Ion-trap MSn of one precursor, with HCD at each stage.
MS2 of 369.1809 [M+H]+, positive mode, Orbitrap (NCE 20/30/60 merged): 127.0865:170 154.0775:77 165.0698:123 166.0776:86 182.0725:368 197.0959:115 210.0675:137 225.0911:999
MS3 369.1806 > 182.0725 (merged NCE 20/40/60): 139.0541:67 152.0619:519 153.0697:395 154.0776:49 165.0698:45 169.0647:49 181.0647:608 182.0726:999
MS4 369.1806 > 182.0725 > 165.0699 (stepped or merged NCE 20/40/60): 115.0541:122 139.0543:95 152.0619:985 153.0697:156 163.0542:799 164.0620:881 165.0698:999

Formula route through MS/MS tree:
C21H25N2O4+ -(C8H15N2O3)-> C13H10O+ -(HO)-> C13H9+
1. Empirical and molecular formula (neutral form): C21H24N2O4
2. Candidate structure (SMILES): COc1ccc(-c2ccccc2C)c(C(=O)N2CC(O)C(CC(N)=O)C2)c1
